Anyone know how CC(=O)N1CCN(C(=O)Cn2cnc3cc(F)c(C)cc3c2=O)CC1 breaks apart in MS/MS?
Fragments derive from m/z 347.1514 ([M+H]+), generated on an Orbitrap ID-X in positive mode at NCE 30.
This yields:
abundant, above 30% of base peak at m/z 219.0567 [C11H8FN2O2+], 209.0723, 191.0616 [C10H8FN2O+].
low abundance, below 5% at m/z 161.0512 [C9H6FN2+], 129.1023 [C6H13N2O+].
